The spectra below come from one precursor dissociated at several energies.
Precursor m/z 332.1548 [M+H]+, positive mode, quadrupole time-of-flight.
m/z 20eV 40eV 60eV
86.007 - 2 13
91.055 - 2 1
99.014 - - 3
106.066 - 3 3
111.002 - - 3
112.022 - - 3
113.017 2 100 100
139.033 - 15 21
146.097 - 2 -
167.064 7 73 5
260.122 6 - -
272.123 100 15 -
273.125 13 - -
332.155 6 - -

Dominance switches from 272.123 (C15H18N3S+) to 113.017 (C4H5N2S+) across the collision energy range.
fragments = 272.123 C15H18N3S+, 167.064 C8H11N2S+, 139.033 C6H7N2S+, 113.017 C4H5N2S+, 86.007 C3H4NS+
formula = C16H21N5OS
smiles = NC(=O)NCc1ccc(NC2CCN(c3nccs3)CC2)cc1
